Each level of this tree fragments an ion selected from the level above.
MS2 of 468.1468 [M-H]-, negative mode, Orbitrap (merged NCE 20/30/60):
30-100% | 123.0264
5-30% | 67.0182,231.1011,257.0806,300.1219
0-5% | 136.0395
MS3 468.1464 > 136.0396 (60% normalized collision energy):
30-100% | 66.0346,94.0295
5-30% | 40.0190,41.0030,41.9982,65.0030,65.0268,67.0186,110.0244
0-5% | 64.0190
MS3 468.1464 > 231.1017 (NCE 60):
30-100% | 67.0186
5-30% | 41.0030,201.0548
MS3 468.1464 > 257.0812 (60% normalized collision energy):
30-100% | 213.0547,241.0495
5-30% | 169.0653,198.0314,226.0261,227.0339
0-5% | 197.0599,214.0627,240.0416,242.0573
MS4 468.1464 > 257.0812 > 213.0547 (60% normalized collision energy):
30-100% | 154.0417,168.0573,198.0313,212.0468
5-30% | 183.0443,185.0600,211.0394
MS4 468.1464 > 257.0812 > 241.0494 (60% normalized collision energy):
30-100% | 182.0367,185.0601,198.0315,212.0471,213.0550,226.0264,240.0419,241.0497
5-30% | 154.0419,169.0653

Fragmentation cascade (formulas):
C25H26NO6S- -(C11H11NO3S)-> C14H15O3-
C25H26NO6S- -(C10H13NO2S)-> C15H13O4- -(C2H4O)-> C13H9O3-
C25H26NO6S- -(C10H13NO2S)-> C15H13O4- -(CH4)-> C14H9O4-
formula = C25H27NO6S
class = Organic acids and derivatives > Carboxylic acids and derivatives
name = EiM07-20368
smiles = COc1ccc2c(C)c(CCC(=O)NC(CSCc3ccccc3)C(=O)O)c(=O)oc2c1C
